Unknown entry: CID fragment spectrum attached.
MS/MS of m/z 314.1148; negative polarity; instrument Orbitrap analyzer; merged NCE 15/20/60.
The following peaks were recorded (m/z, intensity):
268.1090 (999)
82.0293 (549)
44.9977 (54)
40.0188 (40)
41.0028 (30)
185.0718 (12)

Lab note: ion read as [M+HCOO]-, so M = 314.1148 - 44.9982 = 269.1166 Da.
Entry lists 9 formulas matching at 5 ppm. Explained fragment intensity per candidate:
C7H17ClFN7O -0.4 ppm, 100%
C15H15N3O2 +0.6 ppm, 100%
C8H15N9S -1.9 ppm, 99%
C7H19N5O4S +3.1 ppm, 100%
C10H16ClN7 +3.8 ppm, 99%
Rather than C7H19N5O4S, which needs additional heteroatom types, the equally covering C15H15N3O2 is selected (+0.6 ppm, RDBE 10).
Candidate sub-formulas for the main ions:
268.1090 C15H14N3O2-, loss of formic acid from the adduct (CH2O2)
82.0293 C4H4NO-, loss of C12H12N2O3
41.0028 C2HO-, loss of C14H15N3O3
40.0188 C2H2N-, loss of C14H14N2O4
Match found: C15H15N3O2 / Cc1ccc2[nH]c(C(=O)NCc3cc(C)on3)cc2c1
